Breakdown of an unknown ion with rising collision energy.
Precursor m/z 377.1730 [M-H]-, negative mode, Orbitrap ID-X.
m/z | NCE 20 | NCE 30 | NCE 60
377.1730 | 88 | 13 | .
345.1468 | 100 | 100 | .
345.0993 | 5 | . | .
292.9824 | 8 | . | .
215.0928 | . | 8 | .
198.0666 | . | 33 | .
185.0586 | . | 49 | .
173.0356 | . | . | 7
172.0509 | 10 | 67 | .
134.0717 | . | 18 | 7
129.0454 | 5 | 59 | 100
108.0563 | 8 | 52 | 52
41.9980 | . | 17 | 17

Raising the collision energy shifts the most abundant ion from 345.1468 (C19H17N6O-) to 129.0454 (C8H5N2-).
Fragments	345.1468 C19H17N6O-, 198.0666 C11H8N3O-, 172.0509 C9H6N3O-, 134.0717 C7H8N3-, 129.0454 C8H5N2-, 108.0563 C5H6N3-, 41.9980 CNO-
Formula	C20H22N6O2
Smiles	COC1CC(CNC(=O)c2cnc3cnccc3c2)N(c2cc(C)ncn2)C1
